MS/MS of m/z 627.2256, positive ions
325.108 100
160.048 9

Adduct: [2M+Na]+
Formula: C15H15FN4O2
Fragments: 160.048 C6H7N3NaO+
Smiles: Cc1cc(NC(=O)C(=O)N2CCc3cccc(F)c32)nn1C
Instrument: Bruker timsTOF Pro 2
Collision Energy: stepped 20/40/60 eV
Ccs: 234.4
